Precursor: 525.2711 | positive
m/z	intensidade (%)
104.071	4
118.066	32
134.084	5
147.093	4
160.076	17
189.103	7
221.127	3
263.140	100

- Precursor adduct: [2M+H]+
- Formula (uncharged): C14H18N2O3
- Count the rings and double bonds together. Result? 7
- Moieties: ester, lactam, secondary amine, benzene ring
- SMILES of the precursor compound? CCOC(=O)CNC1CC(=O)N(c2ccccc2)C1
- Instrument: Bruker timsTOF Pro 2
- Collision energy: 20/40/60 eV combined
- CCS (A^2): 217.5
